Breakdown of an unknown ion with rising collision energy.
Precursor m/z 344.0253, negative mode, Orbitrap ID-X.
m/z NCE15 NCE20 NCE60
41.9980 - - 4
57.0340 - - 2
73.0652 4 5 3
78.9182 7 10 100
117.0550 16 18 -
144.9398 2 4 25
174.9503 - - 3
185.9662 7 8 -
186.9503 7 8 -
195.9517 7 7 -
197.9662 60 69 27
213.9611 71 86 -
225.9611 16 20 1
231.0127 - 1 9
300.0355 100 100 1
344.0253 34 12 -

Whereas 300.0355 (C11H15BrN3O2-) is the most intense fragment under gentle conditions, 78.9182 (Br-) prevails under harsh ones.
What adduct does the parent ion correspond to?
[M-H]-
Label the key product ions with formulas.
300.0355 C11H15BrN3O2-; 225.9611 C7H5BrN3O-; 213.9611 C6H5BrN3O-; 197.9662 C6H5BrN3-; 144.9398 C3H2BrN2-; 78.9182 Br-
Formula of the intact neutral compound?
C12H16BrN3O4
Deduced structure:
CC(C)(C)OC(=O)N1CCn2c(nc(Br)c2C(=O)O)C1
